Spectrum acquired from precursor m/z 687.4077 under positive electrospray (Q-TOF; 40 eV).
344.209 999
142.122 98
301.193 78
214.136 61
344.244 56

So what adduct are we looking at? [2M+H]+. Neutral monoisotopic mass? 343.2008. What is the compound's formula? C18H25N5O2. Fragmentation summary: 344.209 C18H26N5O2+, 142.122 C8H16NO+. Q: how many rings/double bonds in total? 9. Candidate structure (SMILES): C(c1ccc(C)cc1)c1nnn(CC(=O)N2CC(C)OC(C)(C)C2)n1.
